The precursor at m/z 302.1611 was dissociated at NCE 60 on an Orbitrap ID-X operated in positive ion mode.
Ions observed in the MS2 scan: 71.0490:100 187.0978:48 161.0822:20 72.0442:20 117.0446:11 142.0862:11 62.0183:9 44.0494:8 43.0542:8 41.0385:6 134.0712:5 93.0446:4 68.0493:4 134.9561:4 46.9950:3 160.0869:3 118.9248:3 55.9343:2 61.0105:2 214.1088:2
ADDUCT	[M+H]+
FORMULA	C15H19N5O2
SMILES	O=C(NCCNc1cc(-n2cccc2)ncn1)C1CCCO1
